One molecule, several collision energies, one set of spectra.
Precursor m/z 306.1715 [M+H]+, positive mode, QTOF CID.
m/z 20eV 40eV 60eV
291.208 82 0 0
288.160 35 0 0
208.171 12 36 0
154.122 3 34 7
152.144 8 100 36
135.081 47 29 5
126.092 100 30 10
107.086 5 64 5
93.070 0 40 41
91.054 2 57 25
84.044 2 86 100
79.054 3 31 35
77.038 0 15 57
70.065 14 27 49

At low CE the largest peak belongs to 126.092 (C7H12NO+); by high CE, 84.044 (C4H6NO+) is largest.
Question: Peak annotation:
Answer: 288.160 C17H22NO3+, 154.122 C9H16NO+, 135.081 C9H11O+, 126.092 C7H12NO+, 107.086 C8H11+, 93.070 C7H9+, 91.054 C7H7+, 84.044 C4H6NO+
Question: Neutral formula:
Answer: C17H23NO4
Question: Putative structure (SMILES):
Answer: CC(Oc1cccc(CO)c1)C(=O)N1CC2(CCCOC2)C1
